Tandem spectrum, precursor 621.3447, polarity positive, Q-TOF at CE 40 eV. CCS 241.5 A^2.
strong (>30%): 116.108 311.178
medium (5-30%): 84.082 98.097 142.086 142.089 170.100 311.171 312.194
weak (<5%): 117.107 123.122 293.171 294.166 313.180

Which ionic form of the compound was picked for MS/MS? [2M+H]+. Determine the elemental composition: C16H23FN2O3. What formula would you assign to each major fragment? 142.086 C7H12NO2+, 116.108 C6H14NO+, 98.097 C6H12N+. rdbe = 6. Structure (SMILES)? COc1cc(CCNC(=O)N2CCC(C(C)O)C2)ccc1F.
